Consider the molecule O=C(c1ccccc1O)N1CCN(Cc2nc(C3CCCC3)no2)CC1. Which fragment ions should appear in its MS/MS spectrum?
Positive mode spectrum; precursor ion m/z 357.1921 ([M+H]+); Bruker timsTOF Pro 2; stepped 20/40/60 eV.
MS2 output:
357.193 4 C19H25N4O3+
237.171 6 C12H21N4O+
219.114 100 C12H15N2O2+
121.029 32 C7H5O2+
99.093 40 C5H11N2+
93.035 3 C6H5O+
CCS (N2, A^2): 192.9
